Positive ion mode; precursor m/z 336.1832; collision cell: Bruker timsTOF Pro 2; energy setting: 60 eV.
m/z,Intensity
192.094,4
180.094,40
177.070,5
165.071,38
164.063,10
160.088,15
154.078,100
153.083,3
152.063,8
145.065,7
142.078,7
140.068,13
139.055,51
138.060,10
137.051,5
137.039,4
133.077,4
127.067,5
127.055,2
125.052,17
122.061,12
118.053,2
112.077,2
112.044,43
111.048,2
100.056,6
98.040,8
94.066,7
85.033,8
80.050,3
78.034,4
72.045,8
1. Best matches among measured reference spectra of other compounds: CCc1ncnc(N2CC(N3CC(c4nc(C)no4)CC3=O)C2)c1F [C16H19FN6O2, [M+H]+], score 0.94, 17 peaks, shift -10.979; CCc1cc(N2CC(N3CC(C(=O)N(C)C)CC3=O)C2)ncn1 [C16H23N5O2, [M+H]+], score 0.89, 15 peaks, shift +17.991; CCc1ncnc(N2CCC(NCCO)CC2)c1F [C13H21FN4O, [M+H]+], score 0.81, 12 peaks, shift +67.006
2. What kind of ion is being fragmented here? [M+H]+
3. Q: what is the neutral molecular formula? C16H22FN5O2
4. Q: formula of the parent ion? C16H23FN5O2+
5. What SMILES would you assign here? CCc1ncnc(N2CC(N3CC(C(=O)N(C)C)CC3=O)C2)c1F
